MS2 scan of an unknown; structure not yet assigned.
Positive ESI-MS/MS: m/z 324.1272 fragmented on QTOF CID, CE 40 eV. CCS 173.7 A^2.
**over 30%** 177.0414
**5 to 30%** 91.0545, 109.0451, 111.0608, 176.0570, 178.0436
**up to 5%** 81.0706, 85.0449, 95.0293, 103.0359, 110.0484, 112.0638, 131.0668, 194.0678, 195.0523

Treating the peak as [M+H]+ leaves a neutral of 324.1272 - 1.0073 = 323.1199 Da.
Of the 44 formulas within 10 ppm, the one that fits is C14H15F2N5O2 (+1.7 ppm, RDBE 9).
Assign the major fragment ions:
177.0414 C7H5N4O2+, loss of C7H11F2N
176.0570 C7H6N5O+, loss of C7H10F2O
131.0668 C7H9F2+, loss of C7H7N5O2
111.0608 C7H8F+, loss of C7H8FN5O2
109.0451 C7H6F+, loss of C7H10FN5O2
95.0293 C6H4F+, loss of C8H12FN5O2
91.0545 C7H7+, loss of C7H9F2N5O2
The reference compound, FC1(F)C2CCCC21CNC(=O)c1n[nH]c2c(=O)n(C)cnc12, has the formula C14H15F2N5O2.
